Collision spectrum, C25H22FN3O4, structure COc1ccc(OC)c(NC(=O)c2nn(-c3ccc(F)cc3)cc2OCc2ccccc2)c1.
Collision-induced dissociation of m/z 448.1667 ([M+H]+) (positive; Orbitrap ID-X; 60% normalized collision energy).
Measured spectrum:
picco 91.0539: 100
picco 122.0397: 21
picco 138.0547: 11
picco 148.1117: 8
picco 153.0782: 8
picco 191.0615: 4
picco 205.0408: 31
picco 223.0514: 29
